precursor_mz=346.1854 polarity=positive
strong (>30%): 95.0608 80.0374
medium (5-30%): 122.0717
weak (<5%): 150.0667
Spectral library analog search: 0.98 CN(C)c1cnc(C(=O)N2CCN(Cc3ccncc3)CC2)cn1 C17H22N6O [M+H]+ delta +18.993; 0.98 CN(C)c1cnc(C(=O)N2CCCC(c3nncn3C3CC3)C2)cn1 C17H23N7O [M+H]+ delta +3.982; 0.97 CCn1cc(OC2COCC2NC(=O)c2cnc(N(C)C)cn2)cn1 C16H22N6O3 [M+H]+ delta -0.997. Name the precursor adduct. [M+H]+. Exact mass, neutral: 345.1776. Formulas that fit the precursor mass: C15H22F3N5O (+1.4 ppm), C15H30F3NS2 (+2.7 ppm), C10H29ClN7O2P (-8.0 ppm); 39 CHNOPSFCl formulas within 10 ppm. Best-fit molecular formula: C15H22F3N5O. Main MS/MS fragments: 150.0667 C7H8N3O+, 122.0717 C6H8N3+, 80.0374 C4H4N2+. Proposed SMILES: N1(CC(F)(F)F)CCN(C(=O)c2cnc(N(C)C)cn2)CC(C)C1. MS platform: Bruker timsTOF Pro 2. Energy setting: 60 eV. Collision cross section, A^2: 174.7.
